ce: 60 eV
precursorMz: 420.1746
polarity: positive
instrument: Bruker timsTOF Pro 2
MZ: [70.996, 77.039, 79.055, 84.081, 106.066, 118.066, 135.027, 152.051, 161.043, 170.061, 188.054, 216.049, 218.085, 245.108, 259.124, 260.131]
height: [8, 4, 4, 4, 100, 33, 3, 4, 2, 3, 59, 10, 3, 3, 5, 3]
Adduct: [M+H]+
Formula: C24H25N3O2S
Groups: amide; lactam; benzene ring; thiazole
Smiles: Cc1cccc(-c2nc(CC(=O)Nc3cccc(CN4CCCCC4=O)c3)cs2)c1
